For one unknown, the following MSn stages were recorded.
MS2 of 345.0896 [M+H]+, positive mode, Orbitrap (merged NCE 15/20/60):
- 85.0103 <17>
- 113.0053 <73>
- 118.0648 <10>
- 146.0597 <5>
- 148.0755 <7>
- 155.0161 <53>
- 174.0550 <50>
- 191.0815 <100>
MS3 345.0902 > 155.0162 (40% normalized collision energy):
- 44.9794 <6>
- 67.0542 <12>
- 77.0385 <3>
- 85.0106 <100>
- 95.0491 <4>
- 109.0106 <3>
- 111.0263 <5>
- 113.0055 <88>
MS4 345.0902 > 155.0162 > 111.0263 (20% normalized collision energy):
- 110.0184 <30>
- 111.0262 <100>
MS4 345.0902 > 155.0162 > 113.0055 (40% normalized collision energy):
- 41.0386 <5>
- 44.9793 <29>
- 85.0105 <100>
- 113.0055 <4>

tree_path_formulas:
C17H17N2O4S+ -(C10H10N2O2)-> C7H7O2S+ -(CO2)-> C6H7S+
C17H17N2O4S+ -(C10H10N2O2)-> C7H7O2S+ -(C2H2O)-> C5H5OS+
Formula: C17H16N2O4S
Smiles: O=C(O)CC(NC(=O)c1ccc2c(c1)CCC(=O)N2)c1cccs1
